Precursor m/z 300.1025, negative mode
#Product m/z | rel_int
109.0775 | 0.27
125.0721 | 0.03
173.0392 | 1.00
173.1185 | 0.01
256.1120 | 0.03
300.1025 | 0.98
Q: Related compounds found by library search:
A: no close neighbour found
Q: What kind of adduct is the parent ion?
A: [M-H]-
Q: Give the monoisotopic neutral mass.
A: 301.1096
Q: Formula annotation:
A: C12H19N3O4S
Q: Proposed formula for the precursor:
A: C12H18N3O4S-
Q: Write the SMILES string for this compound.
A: CC(C)c1nc(S(=O)(=O)N2C(C)CCC2C(=O)O)c[nH]1
Q: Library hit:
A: rac-(2R,5R)-5-methyl-1-{[2-(propan-2-yl)-1H-imidazol-4-yl]sulfonyl}pyrrolidine-2-carboxylic acid
Q: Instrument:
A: Bruker timsTOF Pro 2
Q: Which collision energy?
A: 20 eV
Q: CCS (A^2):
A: 164.6
